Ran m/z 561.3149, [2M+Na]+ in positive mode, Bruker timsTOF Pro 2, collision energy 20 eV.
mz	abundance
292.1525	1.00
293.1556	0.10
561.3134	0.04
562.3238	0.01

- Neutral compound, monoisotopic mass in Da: 269.1627
- What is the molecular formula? C14H23NO4
- Annotate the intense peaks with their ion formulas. 292.1525 C14H23NNaO4+
